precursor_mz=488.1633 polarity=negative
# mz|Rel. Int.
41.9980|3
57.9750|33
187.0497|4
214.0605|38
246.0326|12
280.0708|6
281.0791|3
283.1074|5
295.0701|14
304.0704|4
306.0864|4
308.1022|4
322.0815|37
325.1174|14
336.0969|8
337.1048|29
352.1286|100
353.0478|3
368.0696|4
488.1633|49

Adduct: [M-H]-
Formula: C27H27N3O4S
Precursor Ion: C27H26N3O4S-
Fragments: 352.1286 C19H18N3O4-; 336.0969 C18H14N3O4-; 322.0815 C17H12N3O4-; 295.0701 C16H11N2O4-; 214.0605 C11H8N3O2-
Groups: ketone; methoxy; thioether; benzene ring; pyrimidine
Smiles: COc1ccc(C2C3=C(CCCC3=O)Nc3[nH]c(SCc4ccc(C)cc4)nc(=O)c32)cc1OC
Instrument: Orbitrap ID-X
Collision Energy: NCE 20/45/60 merged
